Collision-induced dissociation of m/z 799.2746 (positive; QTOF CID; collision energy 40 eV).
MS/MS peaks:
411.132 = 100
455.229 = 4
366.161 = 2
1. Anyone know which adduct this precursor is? [2M+Na]+
2. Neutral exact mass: 388.1423
3. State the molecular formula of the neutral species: C23H20N2O4
4. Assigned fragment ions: 411.132 C23H20N2NaO4+
